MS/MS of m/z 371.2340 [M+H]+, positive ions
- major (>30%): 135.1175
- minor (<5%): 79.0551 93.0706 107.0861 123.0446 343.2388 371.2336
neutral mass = 370.2256
candidate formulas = C16H36Cl2N4O (+0.3 ppm), C15H36ClN4O2P (+0.8 ppm), C22H30N2O3 (+2.9 ppm), C13H35N6O2PS (-3.4 ppm), C22H33ClF2 (+7.7 ppm); 43 CHNOPSFCl formulas within 10 ppm
formula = C22H30N2O3
groups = amide, piperazine, furan
smiles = CCc1occc1C(=O)N1CCN(C(=O)C23CC4CC(CC(C4)C2)C3)CC1
name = 1-(adamantane-1-carbonyl)-4-(2-ethylfuran-3-carbonyl)piperazine
instrument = Bruker timsTOF Pro 2
collision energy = 20/40/60 eV combined
ccs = 194.7
